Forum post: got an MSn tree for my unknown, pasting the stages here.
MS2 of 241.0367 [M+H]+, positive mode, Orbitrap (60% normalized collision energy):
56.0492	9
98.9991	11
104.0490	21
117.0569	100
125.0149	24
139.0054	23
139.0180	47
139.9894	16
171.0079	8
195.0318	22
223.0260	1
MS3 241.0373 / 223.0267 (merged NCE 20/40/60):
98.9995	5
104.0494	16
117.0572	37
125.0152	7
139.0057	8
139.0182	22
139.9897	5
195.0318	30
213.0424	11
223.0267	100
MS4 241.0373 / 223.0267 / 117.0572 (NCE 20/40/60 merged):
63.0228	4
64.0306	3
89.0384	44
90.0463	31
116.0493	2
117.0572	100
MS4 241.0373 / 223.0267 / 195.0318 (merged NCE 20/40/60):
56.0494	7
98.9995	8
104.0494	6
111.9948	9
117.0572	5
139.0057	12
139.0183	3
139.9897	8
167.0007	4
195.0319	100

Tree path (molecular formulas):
C10H10ClN2O3+, minus H2O gives C10H8ClN2O2+, minus C2HClNO2 gives C8H7N+
C10H10ClN2O3+, minus H2O gives C10H8ClN2O2+, minus CO gives C9H8ClN2O+
Formula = C10H9ClN2O3
Smiles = C1(=O)NCCN1c1ccc(Cl)c(C(=O)O)c1
